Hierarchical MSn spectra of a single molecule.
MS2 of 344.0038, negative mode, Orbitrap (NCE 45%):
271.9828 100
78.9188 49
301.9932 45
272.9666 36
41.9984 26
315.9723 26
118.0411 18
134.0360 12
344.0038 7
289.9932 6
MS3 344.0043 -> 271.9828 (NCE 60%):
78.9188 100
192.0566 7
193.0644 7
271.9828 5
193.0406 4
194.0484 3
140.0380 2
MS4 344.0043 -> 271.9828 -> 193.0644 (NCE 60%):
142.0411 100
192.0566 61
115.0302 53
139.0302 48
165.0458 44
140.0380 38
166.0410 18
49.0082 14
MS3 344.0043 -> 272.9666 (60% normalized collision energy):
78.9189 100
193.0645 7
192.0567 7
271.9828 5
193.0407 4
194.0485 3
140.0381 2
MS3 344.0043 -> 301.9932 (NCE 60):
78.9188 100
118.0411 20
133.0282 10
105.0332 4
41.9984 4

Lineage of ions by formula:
C15H11BrN3O2- -(C3H4O2)-> C12H7BrN3- -(Br)-> C12H7N3-
C15H11BrN3O2- -(C3H5NO)-> C12H6BrN2O-
C15H11BrN3O2- -(C2H2O)-> C13H9BrN3O-
Question: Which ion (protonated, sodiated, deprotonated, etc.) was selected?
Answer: [M-H]-
Question: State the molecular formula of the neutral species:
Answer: C15H12BrN3O2
Question: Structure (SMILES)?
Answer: O=C1CCN(C(=O)c2ccc(Br)cc2)c2cnccc2N1
